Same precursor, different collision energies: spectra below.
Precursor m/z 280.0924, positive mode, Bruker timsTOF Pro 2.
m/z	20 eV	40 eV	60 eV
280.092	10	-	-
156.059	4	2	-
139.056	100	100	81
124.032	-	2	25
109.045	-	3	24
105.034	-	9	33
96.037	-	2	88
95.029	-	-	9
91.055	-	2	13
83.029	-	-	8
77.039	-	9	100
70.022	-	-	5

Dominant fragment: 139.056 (C8H8FO+) at low energy, 77.039 (C6H5+) at high energy.
adduct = [M+H]+
fragments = 139.056 C8H8FO+; 109.045 C7H6F+; 105.034 C7H5O+; 96.037 C6H5F+; 91.055 C7H7+; 77.039 C6H5+
formula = C13H14FN3OS
smiles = COc1ccc(CSc2nc(C)cc(N)n2)cc1F
name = 2-{[(3-fluoro-4-methoxyphenyl)methyl]sulfanyl}-6-methylpyrimidin-4-amine
